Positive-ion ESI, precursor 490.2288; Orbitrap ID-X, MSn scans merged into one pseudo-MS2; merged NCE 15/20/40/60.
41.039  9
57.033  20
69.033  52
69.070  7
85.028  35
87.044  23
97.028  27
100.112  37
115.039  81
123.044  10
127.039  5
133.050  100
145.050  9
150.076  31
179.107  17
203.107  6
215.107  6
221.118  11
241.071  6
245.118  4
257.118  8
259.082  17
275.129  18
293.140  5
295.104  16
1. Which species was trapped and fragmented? [M+NH4]+
2. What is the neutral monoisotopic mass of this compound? 472.1945
3. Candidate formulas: C22H32O11 (+1.1 ppm), C23H31ClF2N2O4 (+2.0 ppm), C17H33ClF4N2O6 (-2.9 ppm), C17H34Cl2N6O5 (-3.8 ppm), C17H32F4O10 (+3.8 ppm); 127 CHNOPSFCl formulas within 5 ppm
4. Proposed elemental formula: C22H32O11
5. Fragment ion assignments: 133.050 C5H9O4+, 115.039 C5H7O3+, 69.033 C4H5O+
6. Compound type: Organic oxygen compounds > Organooxygen compounds > Carbohydrates and carbohydrate conjugates
7. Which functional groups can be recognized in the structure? phenol, alcohol, glycoside, benzene ring, prenyl
8. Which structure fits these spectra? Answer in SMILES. C1(O)C(OCC2OC(Oc3ccc(O)c(CC=C(C)C)c3)C(O)C(O)C2O)OCC1(O)CO
